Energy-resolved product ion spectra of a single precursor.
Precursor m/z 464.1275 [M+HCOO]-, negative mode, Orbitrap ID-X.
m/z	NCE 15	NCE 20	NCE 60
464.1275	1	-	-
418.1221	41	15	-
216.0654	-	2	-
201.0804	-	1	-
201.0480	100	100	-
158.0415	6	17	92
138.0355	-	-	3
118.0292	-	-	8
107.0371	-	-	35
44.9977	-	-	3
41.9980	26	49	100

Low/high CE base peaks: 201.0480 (C8H7F2N2O2-) / 41.9980 (CNO-).
{"fragments": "418.1221 C20H18F2N3O5-, 201.0480 C8H7F2N2O2-, 107.0371 C6H5NO-, 41.9980 CNO-", "formula": "C20H19F2N3O5", "smiles": "O=C(Nc1ccc(OC(F)F)cc1)NC1CC(=O)N(c2ccc3c(c2)OCCO3)C1"}
